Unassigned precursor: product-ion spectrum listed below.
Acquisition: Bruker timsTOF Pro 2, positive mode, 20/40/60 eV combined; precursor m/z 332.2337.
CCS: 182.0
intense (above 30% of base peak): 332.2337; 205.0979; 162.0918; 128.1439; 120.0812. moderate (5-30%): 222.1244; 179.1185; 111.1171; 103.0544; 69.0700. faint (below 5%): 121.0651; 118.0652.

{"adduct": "[M+H]+", "neutral_mass": "331.2260", "precursor_ion": "C19H30N3O2+", "fragments": "205.0979 C11H13N2O2+; 128.1439 C8H18N+; 120.0812 C8H10N+", "formula": "C19H29N3O2", "rdbe": "7", "groups": "amide, urea, benzene ring", "smiles": "CC(=O)Nc1ccc(CCNC(=O)NC2CC(C)CC(C)C2)cc1"}
